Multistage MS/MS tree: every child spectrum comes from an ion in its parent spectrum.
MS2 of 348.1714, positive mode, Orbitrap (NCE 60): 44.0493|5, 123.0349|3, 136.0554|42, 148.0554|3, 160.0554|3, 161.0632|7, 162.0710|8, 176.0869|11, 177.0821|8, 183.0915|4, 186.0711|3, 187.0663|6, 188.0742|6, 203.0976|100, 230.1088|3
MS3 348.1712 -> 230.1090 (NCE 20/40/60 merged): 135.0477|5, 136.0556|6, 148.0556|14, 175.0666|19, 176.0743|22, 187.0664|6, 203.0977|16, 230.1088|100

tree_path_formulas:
C18H23FN3O3+ -(C5H10O3)-> C13H13FN3+
- What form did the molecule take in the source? [M+H]+
- Which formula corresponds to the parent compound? C18H22FN3O3
- Molecular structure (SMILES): Cc1c(C(C)NC(=O)C2(O)CCOCC2)cnn1-c1ccc(F)cc1
